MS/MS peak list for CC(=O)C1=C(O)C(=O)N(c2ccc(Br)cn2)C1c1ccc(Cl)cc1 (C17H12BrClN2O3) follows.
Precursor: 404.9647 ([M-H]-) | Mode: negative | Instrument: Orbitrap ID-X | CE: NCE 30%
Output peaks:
strong (>30%): 232.999 [C12H6ClO3-] 170.955 [C5H4BrN2-]
medium (5-30%): 404.962 [C17H11BrClN2O3-] 207.020 179.026 165.010 164.002 [C9H5ClO-] 83.013 [C4H3O2-]
